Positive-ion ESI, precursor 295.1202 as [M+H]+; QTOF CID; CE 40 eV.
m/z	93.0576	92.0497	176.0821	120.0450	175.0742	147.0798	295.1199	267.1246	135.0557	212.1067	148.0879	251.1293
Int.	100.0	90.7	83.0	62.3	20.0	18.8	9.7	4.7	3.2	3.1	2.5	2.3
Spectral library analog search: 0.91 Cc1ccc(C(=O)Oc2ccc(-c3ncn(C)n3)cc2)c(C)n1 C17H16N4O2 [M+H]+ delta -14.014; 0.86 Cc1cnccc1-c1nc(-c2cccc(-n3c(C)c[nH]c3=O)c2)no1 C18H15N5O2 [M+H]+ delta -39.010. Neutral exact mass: 294.1117. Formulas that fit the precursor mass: C16H14N4O2 (+4.2 ppm), C16H22OS2 (+5.8 ppm), C13H18ClF3N2 (+6.3 ppm), C11H12F2N8 (-8.1 ppm); 34 CHNOPSFCl formulas within 10 ppm. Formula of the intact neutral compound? C16H14N4O2. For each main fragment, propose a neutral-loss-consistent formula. 267.1246 C15H15N4O+; 176.0821 C9H10N3O+; 120.0450 C7H6NO+; 93.0576 C6H7N+; 92.0497 C6H6N+. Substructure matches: ester; benzene ring; pyridine. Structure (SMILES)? Cc1ncccc1C(=O)Oc1ccc(-c2ncn(C)n2)cc1.
